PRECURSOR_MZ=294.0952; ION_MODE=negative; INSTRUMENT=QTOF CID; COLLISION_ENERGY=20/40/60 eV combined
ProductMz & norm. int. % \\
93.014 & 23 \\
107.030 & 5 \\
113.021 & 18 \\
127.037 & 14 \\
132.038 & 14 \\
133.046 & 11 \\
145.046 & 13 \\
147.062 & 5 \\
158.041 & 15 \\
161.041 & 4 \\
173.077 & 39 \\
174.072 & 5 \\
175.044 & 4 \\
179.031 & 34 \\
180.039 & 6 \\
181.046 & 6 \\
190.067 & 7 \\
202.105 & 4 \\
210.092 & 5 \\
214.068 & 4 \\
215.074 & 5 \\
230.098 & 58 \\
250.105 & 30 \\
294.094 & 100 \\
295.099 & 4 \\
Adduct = [M-H]-
Neutral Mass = 295.1020
Precursor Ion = C15H14F2NO3-
Fragments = 250.105 C14H14F2NO-, 230.098 C14H13FNO-, 179.031 C10H5F2O-, 113.021 C6H3F2-, 93.014 C6H2F-
Neutral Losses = CO2 (carbon dioxide) to 250.105
Formula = C15H15F2NO3
Rdbe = 8
Groups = carboxylic acid; amide; benzene ring; aryl fluoride
Smiles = O=C(O)CN(C(=O)C1CC1c1cc(F)ccc1F)C1CC1
